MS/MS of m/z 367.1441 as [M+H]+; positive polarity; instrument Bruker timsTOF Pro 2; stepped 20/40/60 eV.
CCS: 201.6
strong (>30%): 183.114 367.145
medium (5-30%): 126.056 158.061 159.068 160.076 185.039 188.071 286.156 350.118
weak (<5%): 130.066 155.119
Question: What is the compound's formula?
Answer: C16H22N4O4S
Question: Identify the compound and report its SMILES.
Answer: O=S(N)(=O)c1cccc(N2CC(C(=O)N3CCNC(C)C3)CC2=O)c1
